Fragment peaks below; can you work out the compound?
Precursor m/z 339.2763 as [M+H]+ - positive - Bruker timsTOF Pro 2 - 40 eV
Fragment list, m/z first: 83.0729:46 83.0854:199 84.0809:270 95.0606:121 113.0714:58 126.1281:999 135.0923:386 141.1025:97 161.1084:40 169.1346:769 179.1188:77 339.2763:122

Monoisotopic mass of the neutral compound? 338.2682. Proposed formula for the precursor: C18H35N4O2+. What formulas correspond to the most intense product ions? 179.1188 C10H15N2O+, 169.1346 C9H17N2O+, 141.1025 C7H13N2O+, 135.0923 C8H11N2+, 126.1281 C8H16N+, 95.0606 C5H7N2+, 84.0809 C5H10N+, 83.0854 C6H11+. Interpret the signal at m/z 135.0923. C8H11N2+. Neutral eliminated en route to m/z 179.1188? C8H20N2O. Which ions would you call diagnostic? 84.0809 = tetrahydropyridinium (piperidine type). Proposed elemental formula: C18H34N4O2. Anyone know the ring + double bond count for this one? 4. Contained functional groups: amide, tertiary amine, piperidine, pyrrolidine. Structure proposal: CCN(CC)C1CCN(C(=O)C(=O)NC2CCN(C)CC2(C)C)C1. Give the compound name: 2-[3-(diethylamino)pyrrolidin-1-yl]-2-oxo-N-(1,3,3-trimethylpiperidin-4-yl)acetamide.
